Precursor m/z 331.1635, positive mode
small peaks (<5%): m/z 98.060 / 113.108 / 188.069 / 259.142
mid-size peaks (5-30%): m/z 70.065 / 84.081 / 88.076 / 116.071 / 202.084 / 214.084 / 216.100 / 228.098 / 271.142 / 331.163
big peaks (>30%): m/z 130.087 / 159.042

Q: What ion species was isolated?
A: [M+H]+
Q: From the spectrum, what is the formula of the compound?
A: C16H21F3N2O2
Q: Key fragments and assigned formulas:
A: 216.100 C11H13F3N+; 202.084 C10H11F3N+; 159.042 C8H6F3+; 130.087 C6H12NO2+; 116.071 C5H10NO2+
Q: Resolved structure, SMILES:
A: O=C(O)CCN1CCCN(Cc2ccc(C(F)(F)F)cc2)CC1
Q: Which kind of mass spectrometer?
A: Bruker timsTOF Pro 2
Q: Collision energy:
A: 40 eV
Q: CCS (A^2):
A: 172.6
